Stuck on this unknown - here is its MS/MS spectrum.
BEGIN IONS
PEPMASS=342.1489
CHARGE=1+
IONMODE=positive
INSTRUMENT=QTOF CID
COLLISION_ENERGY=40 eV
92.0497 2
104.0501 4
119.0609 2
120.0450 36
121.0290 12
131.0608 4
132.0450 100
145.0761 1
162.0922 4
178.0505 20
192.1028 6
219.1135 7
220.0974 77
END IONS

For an [M+H]+ ion, the uncharged species has mass 342.1489 - 1.0073 = 341.1416 Da.
54 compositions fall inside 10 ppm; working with C15H23N3O4S (+2.0 ppm; RDBE 6).
Breaking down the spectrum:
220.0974 C12H14NO3+, loss of C3H10N2OS
192.1028 C11H14NO2+, loss of C4H10N2O2S
178.0505 C9H8NO3+, loss of C6H16N2OS
162.0922 C10H12NO+, loss of C5H12N2O3S
132.0450 C8H6NO+, loss of C7H18N2O3S
120.0450 C7H6NO+, loss of C8H18N2O3S
104.0501 C7H6N+, loss of C8H18N2O4S
Fragment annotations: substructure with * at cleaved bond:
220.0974 *C(=O)c1ccc(NC(=O)COC(C)C)cc1
192.1028 *c1ccc(NC(=O)COC(C)C)cc1
178.0505 *OCC(=O)Nc1ccc(C(*)=O)cc1
132.0450 *CC(=O)Nc1ccc(*)cc1
So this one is N-[(dimethylamino)(methyl)oxo-lambda6-sulfanylidene]-4-[2-(propan-2-yloxy)acetamido]benzamide, C15H23N3O4S, with SMILES O=C(COC(C)C)Nc1ccc(C(=O)N=S(C)(=O)N(C)C)cc1.
Isomers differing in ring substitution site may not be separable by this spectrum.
